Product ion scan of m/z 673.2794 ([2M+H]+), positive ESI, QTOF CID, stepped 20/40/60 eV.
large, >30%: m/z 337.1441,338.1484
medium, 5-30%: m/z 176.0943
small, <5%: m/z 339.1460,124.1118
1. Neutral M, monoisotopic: 336.1368
2. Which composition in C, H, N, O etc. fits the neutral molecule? C14H20N6O2S
3. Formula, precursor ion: C28H41N12O4S2+
4. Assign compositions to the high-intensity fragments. 337.1441 C14H21N6O2S+, 176.0943 C8H10N5+
5. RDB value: 8
6. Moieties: sulfonamide, pyrimidine
7. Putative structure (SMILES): Cc1cc(N2CC(S(=O)(=O)NC3CCCC3)C2)n2ncnc2n1
